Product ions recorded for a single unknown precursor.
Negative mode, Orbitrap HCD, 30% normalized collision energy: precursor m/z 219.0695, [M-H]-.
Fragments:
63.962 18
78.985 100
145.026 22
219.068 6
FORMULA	C9H16O4S
SMILES	CS(=O)(=O)C1CCCC(CC(=O)O)C1
NAME	2-(3-methanesulfonylcyclohexyl)acetic acid
